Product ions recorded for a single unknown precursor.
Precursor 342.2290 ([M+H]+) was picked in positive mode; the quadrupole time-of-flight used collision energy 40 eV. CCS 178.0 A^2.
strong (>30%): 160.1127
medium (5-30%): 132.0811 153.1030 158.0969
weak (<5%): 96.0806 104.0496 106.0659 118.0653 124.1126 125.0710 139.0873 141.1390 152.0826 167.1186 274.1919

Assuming [M+H]+, what neutral mass results? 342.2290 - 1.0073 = 341.2217 Da.
My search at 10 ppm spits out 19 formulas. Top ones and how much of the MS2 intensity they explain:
C19H27N5O +0.5 ppm, 100%
C16H28FN5O2 -2.9 ppm, 92%
C17H32N3O2P -4.4 ppm, 92%
C16H31N5OS -9.4 ppm, 92%
Final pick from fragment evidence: C19H27N5O, at +0.5 ppm, RDBE 9.
Main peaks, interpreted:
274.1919 C16H24N3O+, loss of C3H4N2
167.1186 C9H15N2O+, loss of C10H13N3
160.1127 C11H14N+, loss of C8H14N4O
158.0969 C11H12N+, loss of C8H16N4O
153.1030 C8H13N2O+, loss of C11H15N3
152.0826 C7H10N3O+, loss of C12H18N2
132.0811 C9H10N+, loss of C10H18N4O
The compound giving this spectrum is 3-[3-(1H-imidazol-1-yl)propyl]-1-methyl-1-(1-phenylpiperidin-3-yl)urea, C19H27N5O, SMILES CN(C(=O)NCCCn1ccnc1)C1CCCN(c2ccccc2)C1.
